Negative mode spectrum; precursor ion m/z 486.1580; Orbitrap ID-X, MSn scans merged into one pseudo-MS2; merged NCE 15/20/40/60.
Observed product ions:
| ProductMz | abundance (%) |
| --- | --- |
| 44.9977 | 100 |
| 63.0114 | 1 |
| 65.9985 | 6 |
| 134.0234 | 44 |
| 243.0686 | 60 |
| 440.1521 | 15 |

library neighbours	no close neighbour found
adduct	[M+HCOO]-
neutral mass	441.1601
formula	C25H20FN5O2
precursor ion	C26H21FN5O4-
fragments	440.1521 C25H19FN5O2-, 243.0686 C12H8FN4O-, 134.0234 C5H2N4O-
neutral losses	CH2O2 (formic acid from the adduct) to 440.1521
smiles	O=C(NCCn1ncc2c(=O)n(Cc3ccc(F)cc3)cnc21)c1cccc2ccccc12
